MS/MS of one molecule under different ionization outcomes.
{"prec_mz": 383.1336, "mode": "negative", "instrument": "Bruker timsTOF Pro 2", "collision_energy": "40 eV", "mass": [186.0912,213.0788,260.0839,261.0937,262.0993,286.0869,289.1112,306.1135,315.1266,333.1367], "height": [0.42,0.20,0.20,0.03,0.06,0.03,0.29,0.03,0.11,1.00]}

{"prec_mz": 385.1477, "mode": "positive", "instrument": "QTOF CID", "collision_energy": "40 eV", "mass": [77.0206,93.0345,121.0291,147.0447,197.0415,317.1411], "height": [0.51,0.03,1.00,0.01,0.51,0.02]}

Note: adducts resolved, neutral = 384.1409 from 383.1336 as [M-H]-, 384.1404 from 385.1477 as [M+H]+.
- Formula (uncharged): C20H18F2N4O2
- Assigned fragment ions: from the [M+H]+ precursor, 197.0415 C10H7F2O2+, 121.0291 C7H5O2+, 77.0206 C3H3F2+
- SMILES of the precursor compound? CCc1n[nH]c(-c2ccccc2NC(=O)c2ccc(OC3CC3(F)F)cc2)n1
